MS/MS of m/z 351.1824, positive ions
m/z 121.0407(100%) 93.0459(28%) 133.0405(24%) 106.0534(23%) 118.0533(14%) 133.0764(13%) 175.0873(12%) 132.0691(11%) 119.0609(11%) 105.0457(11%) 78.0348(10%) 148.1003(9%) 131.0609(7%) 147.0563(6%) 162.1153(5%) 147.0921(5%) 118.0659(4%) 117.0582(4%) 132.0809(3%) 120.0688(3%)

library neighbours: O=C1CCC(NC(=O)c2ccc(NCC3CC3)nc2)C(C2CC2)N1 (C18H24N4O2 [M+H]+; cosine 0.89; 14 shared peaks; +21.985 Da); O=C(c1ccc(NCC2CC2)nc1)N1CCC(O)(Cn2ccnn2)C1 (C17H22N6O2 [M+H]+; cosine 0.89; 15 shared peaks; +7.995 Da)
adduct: [M+H]+
formula: C20H22N4O2
precursor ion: C20H23N4O2+
fragments: 133.0405 C7H5N2O+, 121.0407 C6H5N2O+, 93.0459 C5H5N2+
name: 6-[(cyclopropylmethyl)amino]-N-[2-(2-oxo-2,3-dihydro-1H-indol-3-yl)ethyl]pyridine-3-carboxamide
smiles: C(=O)(NCCC1C(=O)Nc2ccccc21)c1ccc(NCC2CC2)nc1
instrument: Bruker timsTOF Pro 2
collision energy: 60 eV
ccs: 194.7
